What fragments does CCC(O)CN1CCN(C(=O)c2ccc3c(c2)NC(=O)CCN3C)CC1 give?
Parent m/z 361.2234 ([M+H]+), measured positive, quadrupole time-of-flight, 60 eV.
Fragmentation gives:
133.0764 100 C8H9N2+
203.0826 48 C11H11N2O2+
171.1245 9
147.0543 8 C8H7N2O+
161.0437 7
105.0908 5
296.1647 5
119.0610 4 C7H7N2+
160.0643 4 C9H8N2O+
147.0903 4 C9H11N2+
203.0448 3
122.0804 3
Collision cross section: 267.4
